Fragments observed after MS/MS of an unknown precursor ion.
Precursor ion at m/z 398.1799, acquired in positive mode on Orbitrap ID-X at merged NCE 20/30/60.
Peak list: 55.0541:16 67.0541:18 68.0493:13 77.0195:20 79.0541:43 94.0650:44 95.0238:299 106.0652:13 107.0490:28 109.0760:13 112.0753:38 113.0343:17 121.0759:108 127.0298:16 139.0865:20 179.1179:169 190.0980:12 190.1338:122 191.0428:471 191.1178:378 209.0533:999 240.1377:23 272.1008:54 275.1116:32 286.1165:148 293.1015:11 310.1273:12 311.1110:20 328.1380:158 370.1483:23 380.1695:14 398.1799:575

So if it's [M+H]+, the molecule itself is 398.1799 - 1.0073 = 397.1726 Da.
Of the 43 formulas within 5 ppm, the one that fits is C18H22F3N5O2 (+0.2 ppm, RDBE 9).
Top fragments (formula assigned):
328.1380 C14H17F3N5O+, loss of C4H6O
286.1165 C13H15F3N3O+, loss of C5H8N2O
191.1178 C11H15N2O+, loss of C7H8F3N3O
191.0428 C7H6F3N2O+, loss of C11H17N3O
190.1338 C11H16N3+, loss of C7H7F3N2O2
179.1179 C10H15N2O+, loss of C8H8F3N3O
95.0238 C4H3N2O+, loss of C14H20F3N3O
Fragment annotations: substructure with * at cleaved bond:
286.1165 *C12CCC1CCN2C(=O)c1ccn(CCC(F)(F)F)n1
191.1178 *CCC1CCC1(*)c1nnc(C(C)C)o1
191.0428 *C(=O)c1ccn(CCC(F)(F)F)n1
179.1179 *CC1CCC1(*)c1nnc(C(C)C)o1
Conclusion: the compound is n1nc(C(C)C)oc1C12CCC1CCN2C(=O)c1ccn(CCC(F)(F)F)n1, formula C18H22F3N5O2.
Alternative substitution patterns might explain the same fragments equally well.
